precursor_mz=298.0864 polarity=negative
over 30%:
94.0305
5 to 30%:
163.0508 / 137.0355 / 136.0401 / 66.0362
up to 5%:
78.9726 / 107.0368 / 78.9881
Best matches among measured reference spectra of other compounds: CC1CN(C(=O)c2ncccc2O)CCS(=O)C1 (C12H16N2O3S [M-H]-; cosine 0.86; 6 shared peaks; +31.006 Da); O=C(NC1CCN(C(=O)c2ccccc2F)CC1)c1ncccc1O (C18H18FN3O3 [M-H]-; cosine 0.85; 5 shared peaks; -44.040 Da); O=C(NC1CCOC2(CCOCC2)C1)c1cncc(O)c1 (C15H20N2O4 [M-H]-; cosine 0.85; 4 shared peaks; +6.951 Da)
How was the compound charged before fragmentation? [M-H]-
Give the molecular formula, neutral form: C12H17N3O4S
Determine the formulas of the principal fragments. 163.0508 C8H7N2O2-; 137.0355 C6H5N2O2-; 94.0305 C5H4NO-
Which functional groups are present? amide; sulfonamide; pyridine; piperidine
Elucidated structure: c1ccnc(C(=O)NC2CCN(S(C)(=O)=O)CC2)c1O
Instrument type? Bruker timsTOF Pro 2
Collision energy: 60 eV
CCS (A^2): 165.6
